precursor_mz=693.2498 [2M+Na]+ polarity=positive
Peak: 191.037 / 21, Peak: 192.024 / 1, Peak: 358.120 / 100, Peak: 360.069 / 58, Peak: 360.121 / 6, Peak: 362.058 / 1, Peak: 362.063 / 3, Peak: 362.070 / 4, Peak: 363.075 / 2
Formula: C16H21N3O3S
Instrument: Bruker timsTOF Pro 2
Collision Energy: 40 eV
Ccs: 265.2
